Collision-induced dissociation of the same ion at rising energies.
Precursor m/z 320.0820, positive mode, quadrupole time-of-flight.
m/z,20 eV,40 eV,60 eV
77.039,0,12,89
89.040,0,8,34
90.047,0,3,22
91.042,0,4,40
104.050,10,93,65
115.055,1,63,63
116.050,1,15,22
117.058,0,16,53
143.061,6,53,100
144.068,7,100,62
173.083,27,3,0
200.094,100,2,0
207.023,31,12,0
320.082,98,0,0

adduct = [M+H]+
fragments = 207.023 C9H7N2O2S+, 144.068 C9H8N2+, 143.061 C9H7N2+, 77.039 C6H5+
formula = C13H13N5O3S
smiles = CCc1nc(NS(=O)(=O)c2cnn(-c3ccccc3)c2)no1
name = N-(5-ethyl-1,2,4-oxadiazol-3-yl)-1-phenyl-1H-pyrazole-4-sulfonamide
